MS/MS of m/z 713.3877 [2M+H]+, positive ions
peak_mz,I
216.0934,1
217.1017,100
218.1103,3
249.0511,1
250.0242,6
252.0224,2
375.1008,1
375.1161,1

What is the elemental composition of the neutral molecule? C24H24N2O. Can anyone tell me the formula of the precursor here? C48H49N4O2+. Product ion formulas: 218.1103 C17H14+, 217.1017 C17H13+. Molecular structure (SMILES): O=C(NC(c1ccccc1)c1cccc2ccccc12)C1CC12CCNC2. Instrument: Bruker timsTOF Pro 2. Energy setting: 60 eV. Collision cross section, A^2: 261.4.
